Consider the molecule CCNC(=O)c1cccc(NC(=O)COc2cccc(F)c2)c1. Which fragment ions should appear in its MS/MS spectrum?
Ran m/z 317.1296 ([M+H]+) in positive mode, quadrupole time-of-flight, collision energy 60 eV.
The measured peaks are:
[75.023[0.18] | 77.039[0.38] | 79.054[0.14] | 91.042[0.15] | 91.055[0.13] | 92.052[0.26] | 93.058[0.23] | 95.030[0.80] | 97.046[0.18] | 104.050[1.00] | 106.066[0.51] | 119.037[0.13] | 120.045[0.15] | 132.045[0.46] | 134.061[0.41] | 160.040[0.39]]
Collision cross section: 182.9
